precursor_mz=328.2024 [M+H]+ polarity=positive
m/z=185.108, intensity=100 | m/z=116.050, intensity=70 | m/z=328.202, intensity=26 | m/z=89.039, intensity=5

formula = C19H25N3O2
fragments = 185.108 C12H13N2+, 116.050 C8H6N+, 89.039 C7H5+
smiles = N#Cc1ccccc1CN1CCCC1C(=O)NCC1CCOCC1
name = 1-[(2-cyanophenyl)methyl]-N-[(oxan-4-yl)methyl]pyrrolidine-2-carboxamide
instrument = Bruker timsTOF Pro 2
collision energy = stepped 20/40/60 eV
ccs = 179.9
